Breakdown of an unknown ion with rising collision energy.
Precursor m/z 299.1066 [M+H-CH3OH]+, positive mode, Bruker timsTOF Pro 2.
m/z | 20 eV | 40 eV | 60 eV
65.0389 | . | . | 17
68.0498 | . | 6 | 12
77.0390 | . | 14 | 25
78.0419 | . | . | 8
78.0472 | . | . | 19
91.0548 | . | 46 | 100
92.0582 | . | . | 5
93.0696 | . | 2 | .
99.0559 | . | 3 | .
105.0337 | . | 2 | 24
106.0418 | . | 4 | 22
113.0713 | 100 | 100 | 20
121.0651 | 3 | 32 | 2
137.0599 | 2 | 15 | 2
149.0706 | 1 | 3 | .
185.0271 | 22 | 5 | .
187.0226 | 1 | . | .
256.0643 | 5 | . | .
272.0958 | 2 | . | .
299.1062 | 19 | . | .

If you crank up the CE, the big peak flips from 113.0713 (C5H9N2O+) to 91.0548 (C7H7+).
Formula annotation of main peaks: 185.0271 C8H9O3S+, 121.0651 C8H9O+, 113.0713 C5H9N2O+, 106.0418 C7H6O+, 105.0337 C7H5O+, 91.0548 C7H7+, 78.0472 C6H6+, 77.0390 C6H5+
What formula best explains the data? C14H22N2O5S
SMILES: COCCN(C(C)C(N)=O)S(=O)(=O)c1ccc(OC)c(C)c1
